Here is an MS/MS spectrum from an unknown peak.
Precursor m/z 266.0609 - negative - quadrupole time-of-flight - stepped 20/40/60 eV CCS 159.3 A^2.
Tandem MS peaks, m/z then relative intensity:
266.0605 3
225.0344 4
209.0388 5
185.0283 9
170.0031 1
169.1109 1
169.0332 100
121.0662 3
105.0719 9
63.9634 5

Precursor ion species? [M-H]-. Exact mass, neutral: 267.0678. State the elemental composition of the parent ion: C11H12N3O3S-. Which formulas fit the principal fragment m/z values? 169.0332 C8H9O2S-; 105.0719 C8H9-; 63.9634 O2S-. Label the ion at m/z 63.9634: O2S-. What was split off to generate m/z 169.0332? C3H3N3O. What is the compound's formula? C11H13N3O3S. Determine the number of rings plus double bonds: 7. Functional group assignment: aniline nitrogen, sulfonamide, benzene ring. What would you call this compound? 3-ethyl-N-(4-methyl-1,2,5-oxadiazol-3-yl)benzene-1-sulfonamide. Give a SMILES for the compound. O=S(=O)(Nc1nonc1C)c1cccc(CC)c1.
